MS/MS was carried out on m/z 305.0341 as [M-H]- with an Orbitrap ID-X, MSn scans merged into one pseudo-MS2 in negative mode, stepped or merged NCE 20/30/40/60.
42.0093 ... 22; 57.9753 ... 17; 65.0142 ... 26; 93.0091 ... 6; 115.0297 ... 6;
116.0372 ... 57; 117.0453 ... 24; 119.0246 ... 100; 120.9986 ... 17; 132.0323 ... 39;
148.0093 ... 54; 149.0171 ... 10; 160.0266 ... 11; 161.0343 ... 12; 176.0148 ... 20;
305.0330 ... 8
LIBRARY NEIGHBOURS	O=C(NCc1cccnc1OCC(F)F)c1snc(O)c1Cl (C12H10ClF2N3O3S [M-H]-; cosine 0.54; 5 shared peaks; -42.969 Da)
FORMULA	C12H10N4O4S
SMILES	O=C(O)c1ccc(-n2nnnc2SC2CCOC2=O)cc1
